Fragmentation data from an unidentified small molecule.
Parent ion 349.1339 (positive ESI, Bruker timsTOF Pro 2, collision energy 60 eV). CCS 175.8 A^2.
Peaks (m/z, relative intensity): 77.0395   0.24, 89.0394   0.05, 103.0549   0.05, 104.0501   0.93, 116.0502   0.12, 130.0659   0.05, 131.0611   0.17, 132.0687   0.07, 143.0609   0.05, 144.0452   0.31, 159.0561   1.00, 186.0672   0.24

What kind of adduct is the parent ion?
[M+H]+
What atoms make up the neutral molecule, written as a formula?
C16H20N4O3S
Functional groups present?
amide, benzene ring
Molecular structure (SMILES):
Cc1ccc(-n2cnnc2)c(C(=O)N2CC(C)S(=O)(=O)C(C)C2)c1
